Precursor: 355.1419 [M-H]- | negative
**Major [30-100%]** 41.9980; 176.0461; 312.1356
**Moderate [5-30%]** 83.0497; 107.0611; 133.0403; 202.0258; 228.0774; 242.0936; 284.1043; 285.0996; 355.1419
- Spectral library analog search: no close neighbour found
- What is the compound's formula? C18H20N4O4
- Losses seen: CHNO (isocyanic acid) to 312.1356
- Diagnostic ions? 41.9980 = cyanate
- Tentative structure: O=C(NC1C2CCOC2C12CCC2)c1cc(C)c2c(=O)[nH]c(=O)[nH]c2n1
- Which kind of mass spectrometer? Orbitrap ID-X
- Energy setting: NCE 45%
